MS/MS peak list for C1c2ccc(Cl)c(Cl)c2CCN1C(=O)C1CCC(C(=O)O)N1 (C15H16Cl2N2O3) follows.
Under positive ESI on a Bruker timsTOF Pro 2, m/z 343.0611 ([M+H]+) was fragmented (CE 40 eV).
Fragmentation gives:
strong (above 30% of base peak): 202.019 [C9H10Cl2N+]; 114.055 [C5H8NO2+]; 68.050 [C4H6N+]
medium (5-30%): 200.003 [C9H8Cl2N+]; 172.993 [C8H7Cl2+]; 96.045 [C5H6NO+]
weak (below 5%): 297.056 [C14H15Cl2N2O+]; 70.066 [C4H8N+]
